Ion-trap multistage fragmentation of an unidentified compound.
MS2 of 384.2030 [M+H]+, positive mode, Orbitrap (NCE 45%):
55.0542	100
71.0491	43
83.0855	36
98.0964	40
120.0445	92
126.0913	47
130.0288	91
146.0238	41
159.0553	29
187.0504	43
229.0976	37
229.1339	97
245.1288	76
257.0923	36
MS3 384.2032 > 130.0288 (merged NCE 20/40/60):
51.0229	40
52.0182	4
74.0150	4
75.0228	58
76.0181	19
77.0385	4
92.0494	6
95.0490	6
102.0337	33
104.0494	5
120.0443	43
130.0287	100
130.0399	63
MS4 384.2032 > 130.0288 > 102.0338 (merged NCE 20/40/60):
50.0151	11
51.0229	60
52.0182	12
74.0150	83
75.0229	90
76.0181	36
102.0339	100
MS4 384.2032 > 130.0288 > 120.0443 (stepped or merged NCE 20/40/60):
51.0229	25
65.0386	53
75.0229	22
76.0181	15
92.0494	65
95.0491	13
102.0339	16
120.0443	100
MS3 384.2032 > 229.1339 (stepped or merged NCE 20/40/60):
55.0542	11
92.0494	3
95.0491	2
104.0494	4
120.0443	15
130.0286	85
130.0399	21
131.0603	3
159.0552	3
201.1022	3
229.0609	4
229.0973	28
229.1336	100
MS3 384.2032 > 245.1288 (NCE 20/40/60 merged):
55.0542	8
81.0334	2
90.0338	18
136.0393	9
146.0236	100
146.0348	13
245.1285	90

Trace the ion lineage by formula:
C20H26N5O3+ -(C12H22N4O2)-> C8H4NO+ -(CO)-> C7H4N+
C20H26N5O3+ -(C6H9N3O2)-> C14H17N2O+
C20H26N5O3+ -(C6H9N3O)-> C14H17N2O2+
Suggest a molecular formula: C20H25N5O3. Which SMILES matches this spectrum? O=C(Nc1ccc(C(=O)N2CCCCCC2)cc1)c1cn(C2CCOC2)nn1. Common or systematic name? N-[4-(azepane-1-carbonyl)phenyl]-1-(oxolan-3-yl)-1H-1,2,3-triazole-4-carboxamide.
